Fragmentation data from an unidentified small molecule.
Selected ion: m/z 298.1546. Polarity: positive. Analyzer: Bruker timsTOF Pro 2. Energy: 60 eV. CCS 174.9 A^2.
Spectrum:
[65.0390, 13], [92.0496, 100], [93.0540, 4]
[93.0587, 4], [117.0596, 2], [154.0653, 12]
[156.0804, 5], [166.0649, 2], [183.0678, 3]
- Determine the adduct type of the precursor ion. [M+H]+
- exact_mass_neutral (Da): 297.1477
- Identify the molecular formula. C17H19N3O2
- State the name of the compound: 1-{4-[(pyridin-2-yl)methoxy]benzoyl}pyrrolidin-3-amine
- What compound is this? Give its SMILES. NC1CCN(C(=O)c2ccc(OCc3ccccn3)cc2)C1
